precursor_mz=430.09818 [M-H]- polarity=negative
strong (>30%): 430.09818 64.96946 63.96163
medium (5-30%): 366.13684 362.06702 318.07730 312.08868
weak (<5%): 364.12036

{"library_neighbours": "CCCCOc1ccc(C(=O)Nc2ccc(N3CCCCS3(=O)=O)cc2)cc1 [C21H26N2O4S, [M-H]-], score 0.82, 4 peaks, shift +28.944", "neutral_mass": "431.1070", "formula": "C21H22ClN3O3S", "smiles": "O=C(NCCc1c[nH]c2ccccc12)c1ccc(Cl)c(N2CCCCS2(=O)=O)c1", "instrument": "Orbitrap ID-X", "collision_energy": "NCE 20"}
